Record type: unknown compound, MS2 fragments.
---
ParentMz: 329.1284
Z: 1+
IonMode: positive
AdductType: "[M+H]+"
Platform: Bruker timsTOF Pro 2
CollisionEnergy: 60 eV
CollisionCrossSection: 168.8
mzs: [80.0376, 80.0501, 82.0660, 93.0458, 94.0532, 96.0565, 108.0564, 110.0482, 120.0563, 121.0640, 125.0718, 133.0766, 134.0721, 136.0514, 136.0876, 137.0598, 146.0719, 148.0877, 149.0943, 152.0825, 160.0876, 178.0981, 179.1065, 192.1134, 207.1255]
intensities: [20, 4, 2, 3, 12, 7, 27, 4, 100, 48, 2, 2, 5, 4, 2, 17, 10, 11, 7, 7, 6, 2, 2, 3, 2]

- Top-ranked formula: C13H20N4O4S
- What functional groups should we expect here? methoxy, aniline nitrogen, sulfonamide, pyrrolidine, pyrimidine
- Give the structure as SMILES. COC1CC(CNS(=O)(=O)C2COC2)N(c2ccncn2)C1
